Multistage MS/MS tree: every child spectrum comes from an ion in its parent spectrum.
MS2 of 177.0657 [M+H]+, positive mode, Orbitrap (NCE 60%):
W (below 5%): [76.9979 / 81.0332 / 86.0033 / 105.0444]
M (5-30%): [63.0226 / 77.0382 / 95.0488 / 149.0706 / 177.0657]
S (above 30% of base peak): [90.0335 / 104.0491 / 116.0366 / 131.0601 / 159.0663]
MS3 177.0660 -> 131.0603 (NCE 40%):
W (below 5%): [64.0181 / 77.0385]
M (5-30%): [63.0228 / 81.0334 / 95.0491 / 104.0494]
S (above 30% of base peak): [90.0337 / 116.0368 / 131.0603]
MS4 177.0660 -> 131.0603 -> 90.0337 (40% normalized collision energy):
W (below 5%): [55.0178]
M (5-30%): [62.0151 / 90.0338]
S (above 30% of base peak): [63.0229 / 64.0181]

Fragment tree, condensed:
C9H9N2O2+ -(CH2O2)-> C8H7N2+ -(C2H3N)-> C6H4N+
- Neutral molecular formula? C9H8N2O2
- Top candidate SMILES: Cn1cnc2c(C(=O)O)cccc21
